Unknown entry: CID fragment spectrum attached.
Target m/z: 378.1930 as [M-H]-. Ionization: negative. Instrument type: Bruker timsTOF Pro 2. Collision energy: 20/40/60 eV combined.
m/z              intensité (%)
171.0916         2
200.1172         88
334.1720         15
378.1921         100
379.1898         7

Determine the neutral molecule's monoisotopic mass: 379.2008. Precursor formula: C21H24N5O2-. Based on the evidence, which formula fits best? C21H25N5O2. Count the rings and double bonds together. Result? 12. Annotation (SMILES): CC1Cc2c(C(=O)N3CCC(c4nc5ccccc5[nH]4)CC3)n[nH]c2C(C)O1.
